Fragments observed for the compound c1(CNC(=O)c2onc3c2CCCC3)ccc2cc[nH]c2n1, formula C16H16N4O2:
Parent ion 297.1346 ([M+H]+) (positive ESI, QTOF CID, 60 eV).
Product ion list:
peak_list = [(77.039, 33), (78.034, 4, "C5H4N+"), (104.050, 88, "C7H6N+"), (105.045, 21, "C6H5N2+"), (131.061, 100, "C8H7N2+")]
CCS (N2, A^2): 174.2
